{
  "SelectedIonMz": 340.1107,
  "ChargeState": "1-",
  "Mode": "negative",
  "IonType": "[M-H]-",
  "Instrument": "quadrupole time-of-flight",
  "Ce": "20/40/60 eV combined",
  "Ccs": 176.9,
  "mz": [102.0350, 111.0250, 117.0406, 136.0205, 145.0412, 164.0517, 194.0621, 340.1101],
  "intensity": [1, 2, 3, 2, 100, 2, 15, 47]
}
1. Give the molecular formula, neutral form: C18H16FN3O3
2. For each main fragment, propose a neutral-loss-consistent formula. 194.0621 C10H9FNO2-; 145.0412 C8H5N2O-
3. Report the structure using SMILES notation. CC(Cn1ncc2ccccc2c1=O)NC(=O)c1ccc(F)cc1O
